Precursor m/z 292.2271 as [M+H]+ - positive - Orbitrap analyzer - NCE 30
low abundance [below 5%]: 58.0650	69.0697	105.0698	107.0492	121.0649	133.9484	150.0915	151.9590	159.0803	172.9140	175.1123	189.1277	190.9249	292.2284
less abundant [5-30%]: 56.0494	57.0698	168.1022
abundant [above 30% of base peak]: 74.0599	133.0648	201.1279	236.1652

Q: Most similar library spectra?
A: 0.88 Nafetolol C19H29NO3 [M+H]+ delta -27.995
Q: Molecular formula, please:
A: C18H29NO2
Q: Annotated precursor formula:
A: C18H30NO2+
Q: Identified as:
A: penbutolol
Q: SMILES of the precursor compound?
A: CC(C)(C)NCC(O)COc1ccccc1C1CCCC1
